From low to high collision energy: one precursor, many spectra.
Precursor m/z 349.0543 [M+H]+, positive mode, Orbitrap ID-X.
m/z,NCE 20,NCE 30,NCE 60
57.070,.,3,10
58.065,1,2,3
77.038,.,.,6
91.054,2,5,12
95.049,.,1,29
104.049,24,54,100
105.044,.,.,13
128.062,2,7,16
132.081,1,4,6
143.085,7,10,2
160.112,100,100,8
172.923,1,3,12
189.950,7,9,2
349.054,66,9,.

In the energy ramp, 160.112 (C11H14N+) starts as the base peak and 104.049 (C7H6N+) ends as it.
1. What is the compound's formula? C16H17BrN2O2
2. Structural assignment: CCCCC(=NNC(=O)c1ccc(Br)o1)c1ccccc1
